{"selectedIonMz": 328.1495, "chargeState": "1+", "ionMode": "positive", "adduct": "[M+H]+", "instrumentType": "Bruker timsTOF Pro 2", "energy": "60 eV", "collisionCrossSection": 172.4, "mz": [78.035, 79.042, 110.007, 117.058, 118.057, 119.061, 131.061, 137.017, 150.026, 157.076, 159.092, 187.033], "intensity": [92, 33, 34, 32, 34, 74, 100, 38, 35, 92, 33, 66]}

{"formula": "C15H22FN3O2S", "name": "2-(3-fluoropiperidin-1-yl)-3-(piperidine-1-sulfonyl)pyridine", "smiles": "C1CCCN(S(=O)(=O)c2cccnc2N2CCCC(F)C2)C1"}
